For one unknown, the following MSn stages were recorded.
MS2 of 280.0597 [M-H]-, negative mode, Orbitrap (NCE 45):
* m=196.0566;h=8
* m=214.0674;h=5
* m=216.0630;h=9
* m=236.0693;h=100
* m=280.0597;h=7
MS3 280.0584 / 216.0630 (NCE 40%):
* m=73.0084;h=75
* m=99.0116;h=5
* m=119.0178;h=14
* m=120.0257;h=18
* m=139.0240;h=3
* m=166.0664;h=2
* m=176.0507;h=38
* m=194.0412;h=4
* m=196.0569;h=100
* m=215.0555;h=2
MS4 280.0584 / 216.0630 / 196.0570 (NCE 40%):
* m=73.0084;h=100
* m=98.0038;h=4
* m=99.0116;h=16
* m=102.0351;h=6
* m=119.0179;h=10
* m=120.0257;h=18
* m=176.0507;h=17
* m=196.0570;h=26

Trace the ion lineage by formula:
C14H9F3NO2-, minus CHFO2 gives C13H8F2N-, minus FH gives C13H7FN-
1. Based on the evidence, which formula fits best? C14H10F3NO2
2. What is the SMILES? O=C(O)c1ccc(Nc2ccc(C(F)(F)F)cc2)cc1
